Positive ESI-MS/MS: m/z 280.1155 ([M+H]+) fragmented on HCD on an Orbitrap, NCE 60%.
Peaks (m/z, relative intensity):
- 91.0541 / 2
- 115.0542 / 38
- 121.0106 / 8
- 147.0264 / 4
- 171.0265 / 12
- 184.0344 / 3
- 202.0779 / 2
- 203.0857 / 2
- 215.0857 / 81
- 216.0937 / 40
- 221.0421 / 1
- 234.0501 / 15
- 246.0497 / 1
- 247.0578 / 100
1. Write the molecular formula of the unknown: C18H17NS
2. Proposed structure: S(c1ccccc1CNC)c1cccc2ccccc12
3. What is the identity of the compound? IFN alpha-IFNAR-IN-1
